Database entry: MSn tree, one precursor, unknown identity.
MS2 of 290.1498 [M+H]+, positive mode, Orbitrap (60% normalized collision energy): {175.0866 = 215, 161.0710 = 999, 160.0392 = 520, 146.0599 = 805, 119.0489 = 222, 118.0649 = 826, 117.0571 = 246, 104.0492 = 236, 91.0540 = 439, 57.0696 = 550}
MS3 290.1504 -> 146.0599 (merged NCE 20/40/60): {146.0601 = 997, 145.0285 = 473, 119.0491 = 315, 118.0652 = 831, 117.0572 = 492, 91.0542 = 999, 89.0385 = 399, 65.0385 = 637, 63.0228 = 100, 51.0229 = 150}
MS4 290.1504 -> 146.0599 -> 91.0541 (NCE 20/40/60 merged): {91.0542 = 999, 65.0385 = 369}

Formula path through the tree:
C15H20N3O3+ -(C6H12N2O2)-> C9H8NO+ -(C2HNO)-> C7H7+
1. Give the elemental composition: C15H19N3O3
2. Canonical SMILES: Cc1ccc(C(N)=O)cc1N1C(=O)CN(CC(C)C)C1=O
